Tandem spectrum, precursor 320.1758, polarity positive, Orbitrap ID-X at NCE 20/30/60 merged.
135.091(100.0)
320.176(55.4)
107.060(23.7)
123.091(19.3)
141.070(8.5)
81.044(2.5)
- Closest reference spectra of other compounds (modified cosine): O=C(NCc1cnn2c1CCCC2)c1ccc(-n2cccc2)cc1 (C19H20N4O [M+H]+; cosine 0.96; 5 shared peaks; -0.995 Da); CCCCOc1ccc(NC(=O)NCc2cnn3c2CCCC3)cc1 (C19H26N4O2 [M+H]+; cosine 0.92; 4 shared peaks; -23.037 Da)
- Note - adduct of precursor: [M+H]+
- Enter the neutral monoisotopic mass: 319.1685
- Formula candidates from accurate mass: C20H21N3O (+0.2 ppm), C12H22F5N3O (+0.7 ppm), C12H23ClFN7 (-0.7 ppm), C17H22FN3O2 (-3.4 ppm), C8H24F2N7O2P (-3.7 ppm); 11 CHNOPSFCl formulas within 5 ppm
- Molecular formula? C20H21N3O
- Identify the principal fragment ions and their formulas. 141.070 C11H9+; 135.091 C8H11N2+; 123.091 C7H11N2+; 107.060 C6H7N2+
- Which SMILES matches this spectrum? C1CCCc2c(CNC(=O)Cc3cccc4ccccc34)cnn21
